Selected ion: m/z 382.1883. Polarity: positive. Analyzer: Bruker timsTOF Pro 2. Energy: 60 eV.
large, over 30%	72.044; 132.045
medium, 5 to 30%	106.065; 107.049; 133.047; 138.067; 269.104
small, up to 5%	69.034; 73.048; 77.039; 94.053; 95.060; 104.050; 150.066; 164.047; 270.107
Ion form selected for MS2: [M+H]+. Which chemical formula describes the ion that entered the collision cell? C20H24N5O3+. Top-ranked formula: C20H23N5O3. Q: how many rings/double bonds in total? 12. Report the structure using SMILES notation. CN(C)C(=O)Nc1ccc(CNC(=O)c2ccnc(NC(=O)C3CC3)c2)cc1.
